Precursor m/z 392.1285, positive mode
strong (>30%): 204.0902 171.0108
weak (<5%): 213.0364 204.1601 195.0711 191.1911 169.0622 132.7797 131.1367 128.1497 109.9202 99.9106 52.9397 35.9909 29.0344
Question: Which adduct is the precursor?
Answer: [M+NH4]+
Question: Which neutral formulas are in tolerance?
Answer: C12H24Cl2N4O3S (+0.2 ppm), C14H25F2O3PS2 (-1.1 ppm), C18H18N2O5S (+2.8 ppm), C23H18O3S (-8.0 ppm); 146 CHNOPSFCl formulas within 10 ppm
Question: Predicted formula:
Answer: C18H18N2O5S
Question: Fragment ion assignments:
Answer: 204.0902 C11H12N2O2+, 171.0108 C7H7O3S+
Question: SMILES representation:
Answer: COc1ccc(S(=O)(=O)Nc2ccc(CN3C(=O)CCC3=O)cc2)cc1
Question: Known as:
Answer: N-{4-[(2,5-dioxopyrrolidin-1-yl)methyl]phenyl}-4-methoxybenzene-1-sulfonamide
Question: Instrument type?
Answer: Bruker timsTOF Pro 2
Question: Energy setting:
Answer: 20 eV
Question: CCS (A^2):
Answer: 270.9
